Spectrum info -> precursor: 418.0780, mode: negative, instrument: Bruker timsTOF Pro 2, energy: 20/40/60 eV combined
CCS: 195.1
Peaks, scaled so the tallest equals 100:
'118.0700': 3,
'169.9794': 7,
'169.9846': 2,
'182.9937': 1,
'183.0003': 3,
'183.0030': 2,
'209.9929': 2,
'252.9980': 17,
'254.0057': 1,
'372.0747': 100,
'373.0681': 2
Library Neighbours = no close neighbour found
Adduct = [M+HCOO]-
Formula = C16H15ClF3N3O2
Fragments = 372.0747 C16H14ClF3N3O2-
Neutral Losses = CH2O2 (formic acid from the adduct) to 372.0747
Groups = amide; pyridine; pyrrolidine; trifluoromethyl; aryl chloride
Smiles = O=C(c1cnc(OCC(F)(F)F)c(Cl)c1)N1CCCC1c1ccc[nH]1
Name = 3-chloro-5-[2-(1H-pyrrol-2-yl)pyrrolidine-1-carbonyl]-2-(2,2,2-trifluoroethoxy)pyridine
